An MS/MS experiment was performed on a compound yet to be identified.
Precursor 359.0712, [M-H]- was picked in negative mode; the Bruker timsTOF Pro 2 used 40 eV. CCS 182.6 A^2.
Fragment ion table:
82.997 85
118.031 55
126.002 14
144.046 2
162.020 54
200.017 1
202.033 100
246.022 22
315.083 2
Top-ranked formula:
C17H16N2O5S
Structure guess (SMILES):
O=C(Nc1cccc(C(=O)N2CCOCC2C(=O)O)c1)c1cccs1
